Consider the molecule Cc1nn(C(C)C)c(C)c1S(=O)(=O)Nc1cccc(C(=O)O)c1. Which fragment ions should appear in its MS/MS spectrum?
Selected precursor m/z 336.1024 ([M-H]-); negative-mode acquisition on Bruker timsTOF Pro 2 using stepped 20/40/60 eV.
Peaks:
336.1032|1.00[C15H18N3O4S-] 250.0667|0.32[C11H12N3O2S-] 137.1087|0.29[C8H13N2-] 95.0621|0.29[C5H7N2-] 201.0700|0.21[C8H13N2O2S-] 292.1135|0.20[C14H18N3O2S-] 158.0151|0.09[C5H6N2O2S-] 94.0540|0.07[C5H6N2-]
CCS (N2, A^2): 177.8
